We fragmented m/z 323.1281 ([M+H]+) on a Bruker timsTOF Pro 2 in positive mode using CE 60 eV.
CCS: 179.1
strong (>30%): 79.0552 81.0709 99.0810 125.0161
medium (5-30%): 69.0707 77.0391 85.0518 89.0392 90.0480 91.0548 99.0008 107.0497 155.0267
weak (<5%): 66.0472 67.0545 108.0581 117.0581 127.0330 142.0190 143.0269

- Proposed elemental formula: C15H19ClN4O2
- Propose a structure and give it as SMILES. Cc1ccc(Cl)cc1OCc1nnnn1CC1CCOCC1
